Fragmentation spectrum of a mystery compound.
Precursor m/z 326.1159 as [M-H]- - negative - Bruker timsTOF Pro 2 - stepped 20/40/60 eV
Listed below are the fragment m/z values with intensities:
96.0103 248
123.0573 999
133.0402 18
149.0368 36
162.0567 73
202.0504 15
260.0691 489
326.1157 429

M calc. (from [M-H]-): 326.1159 + 1.0073 = 327.1232 Da
Exam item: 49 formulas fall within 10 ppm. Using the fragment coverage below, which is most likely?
C15H22NO5P -1.2 ppm, 100%
C10H17N9O2S +1.8 ppm, 100%
C17H17N3O4 +3.9 ppm, 100%
C12H18ClN7O2 +6.5 ppm, 100%
Tie-break: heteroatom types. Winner C17H17N3O4 (+3.9 ppm, RDBE 11); runner-up C15H22NO5P needs more element kinds.
Annotated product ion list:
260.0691 C12H10N3O4-, loss of C5H6
162.0567 C9H8NO2-, loss of C8H8N2O2
149.0368 C7H5N2O2-, loss of C10H11NO2
123.0573 C6H7N2O-, loss of C11H9NO3
96.0103 C4H2NO2-, loss of C13H14N2O2
Bond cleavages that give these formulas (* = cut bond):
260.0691 *C1C(=O)N(CC(=O)Nc2nc(C)ccc2O)C(=O)C1*
162.0567 *N1C(=O)C2C3C=CC(C3)C2C1=O
149.0368 *C(=O)Nc1nc(C)ccc1O
123.0573 *Nc1nc(C)ccc1O
The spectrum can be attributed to 2-{3,5-dioxo-4-azatricyclo[5.2.1.0,2,6]dec-8-en-4-yl}-N-(3-hydroxy-6-methylpyridin-2-yl)acetamide, C17H17N3O4, Cc1ccc(O)c(NC(=O)CN2C(=O)C3C4C=CC(C4)C3C2=O)n1.
